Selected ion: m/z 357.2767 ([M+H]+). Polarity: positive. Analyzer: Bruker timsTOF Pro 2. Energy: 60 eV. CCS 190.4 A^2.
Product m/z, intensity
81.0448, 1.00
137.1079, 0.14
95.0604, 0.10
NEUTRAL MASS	356.2688
CANDIDATE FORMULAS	C22H35F3 (+0.9 ppm), C17H33FN6O (-1.6 ppm), C20H32N6 (+1.6 ppm), C21H37FO3 (-9.1 ppm); 12 CHNOPSFCl formulas within 10 ppm
FORMULA	C20H32N6
FRAGMENTS	137.1079 C8H13N2+, 95.0604 C5H7N2+, 81.0448 C4H5N2+
SMILES	CC(C)Cn1cc(CN(Cc2nccn2C)C2CC23CCNCC3)cn1
